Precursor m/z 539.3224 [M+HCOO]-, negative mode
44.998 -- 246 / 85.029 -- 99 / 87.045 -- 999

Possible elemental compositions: C28H46O7 (-0.3 ppm), C24H51ClN4S2 (-0.3 ppm), C17H39F5N10O (+2.7 ppm); 44 CHNOPSFCl formulas within 5 ppm. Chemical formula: C28H46O7. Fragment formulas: 87.045 C4H7O2-, 85.029 C4H5O2-. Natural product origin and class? Terpenoids; Steroids; Ecdysteroids. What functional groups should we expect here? ketone; alcohol; steroid-type tetracycle. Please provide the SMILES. CC(C)C(C)(O)CC(O)C(C)(O)C1CCC2(O)C3=CC(=O)C4CC(O)C(O)CC4(C)C3CCC12C. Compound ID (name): Panuosterone. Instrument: Orbitrap ID-X. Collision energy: 60% (normalized).
